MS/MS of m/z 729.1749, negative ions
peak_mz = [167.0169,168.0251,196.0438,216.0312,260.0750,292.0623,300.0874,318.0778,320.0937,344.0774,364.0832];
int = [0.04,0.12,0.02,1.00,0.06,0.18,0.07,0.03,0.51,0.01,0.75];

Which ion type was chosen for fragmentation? [2M-H]-
Neutral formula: C15H18F3NO4S
Top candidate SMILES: O=C(O)CCc1ccc(S(=O)(=O)N2CCCC(C(F)(F)F)C2)cc1
Instrument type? Bruker timsTOF Pro 2
Collision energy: 60 eV
Collision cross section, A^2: 239.6
